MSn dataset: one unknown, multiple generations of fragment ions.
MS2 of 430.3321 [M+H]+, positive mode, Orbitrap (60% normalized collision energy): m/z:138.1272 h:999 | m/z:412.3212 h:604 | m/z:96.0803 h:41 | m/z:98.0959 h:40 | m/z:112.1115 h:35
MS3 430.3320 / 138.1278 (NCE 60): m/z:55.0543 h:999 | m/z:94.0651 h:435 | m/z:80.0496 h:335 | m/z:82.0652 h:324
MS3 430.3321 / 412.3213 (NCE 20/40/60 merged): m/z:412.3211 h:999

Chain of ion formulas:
C27H44NO3+, minus C18H28O3 gives C9H16N+
C27H44NO3+, minus H2O gives C27H42NO2+
Neutral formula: C27H43NO3. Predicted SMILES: CC1CCC2N(C1)CC1C3CC4C(CC(=O)C5CC(O)CCC54C)C3CCC1C2(C)O.
